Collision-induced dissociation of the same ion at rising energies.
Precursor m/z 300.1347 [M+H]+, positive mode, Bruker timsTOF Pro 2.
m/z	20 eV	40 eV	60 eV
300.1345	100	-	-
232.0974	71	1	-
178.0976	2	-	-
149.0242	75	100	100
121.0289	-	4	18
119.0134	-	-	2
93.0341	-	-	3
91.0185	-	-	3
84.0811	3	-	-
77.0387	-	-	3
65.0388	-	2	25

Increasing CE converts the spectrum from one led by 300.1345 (C16H18N3O3+) to one led by 149.0242 (C8H5O3+).
Fragments: 232.0974 C13H14NO3+, 149.0242 C8H5O3+, 121.0289 C7H5O2+, 65.0388 C5H5+
Formula: C16H17N3O3
Smiles: O=C(c1cccc2c1OCO2)N1CCCC(n2cccn2)C1
